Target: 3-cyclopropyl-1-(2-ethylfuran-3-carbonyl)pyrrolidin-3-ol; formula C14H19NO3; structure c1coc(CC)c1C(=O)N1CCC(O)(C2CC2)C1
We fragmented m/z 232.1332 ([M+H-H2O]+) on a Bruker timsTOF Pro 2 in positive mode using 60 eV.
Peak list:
- minor [≤ 5 %]: 84.095
- moderate [5–30 %]: 91.057 95.047
- major [> 30 %]: 80.027 108.022
